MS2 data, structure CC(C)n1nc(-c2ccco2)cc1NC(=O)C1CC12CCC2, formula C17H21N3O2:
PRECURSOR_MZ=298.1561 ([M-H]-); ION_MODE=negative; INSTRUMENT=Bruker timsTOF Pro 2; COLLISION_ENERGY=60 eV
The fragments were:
{"mz_array": [174.0312, 148.0518, 147.0430, 146.0356, 132.0323, 120.0564, 118.0302, 104.0383, 94.0296, 93.0359, 92.0509, 90.0352], "intensity_array": [50, 100, 5, 31, 9, 77, 16, 32, 4, 24, 3, 5], "ion": ["C8H4N3O2-", "C7H6N3O-", "", "C7H4N3O-", "C7H4N2O-", "C6H6N3-", "C7H4NO-", "C6H4N2-", "C5H4NO-", "C6H5O-", "C6H6N-", "C6H4N-"]}
CCS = 181.9
